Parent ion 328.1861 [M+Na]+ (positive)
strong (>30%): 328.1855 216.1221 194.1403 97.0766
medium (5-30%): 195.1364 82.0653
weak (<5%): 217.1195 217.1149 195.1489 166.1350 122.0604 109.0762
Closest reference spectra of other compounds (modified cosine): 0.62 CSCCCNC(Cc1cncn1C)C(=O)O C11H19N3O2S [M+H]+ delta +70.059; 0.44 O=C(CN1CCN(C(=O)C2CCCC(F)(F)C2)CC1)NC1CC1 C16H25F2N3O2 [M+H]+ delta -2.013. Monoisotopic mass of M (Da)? 305.1964. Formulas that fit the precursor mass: C14H23N7O (+1.5 ppm), C12H28N5O2P (-3.9 ppm), C19H25F2N (+4.5 ppm), C16H32ClNS (+8.1 ppm); 13 CHNOPSFCl formulas within 10 ppm. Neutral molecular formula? C14H23N7O. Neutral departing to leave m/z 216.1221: C5H8N2O. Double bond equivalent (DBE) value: 7. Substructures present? tertiary amine; pyrrolidine. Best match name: 5-({2-[5-(propan-2-yl)-1,2,4-oxadiazol-3-yl]pyrrolidin-1-yl}methyl)-1-propyl-1H-1,2,3,4-tetrazole. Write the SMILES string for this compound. CCCn1nnnc1CN1CCCC1c1noc(C(C)C)n1. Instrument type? Bruker timsTOF Pro 2. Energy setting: 20 eV. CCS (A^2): 182.0.
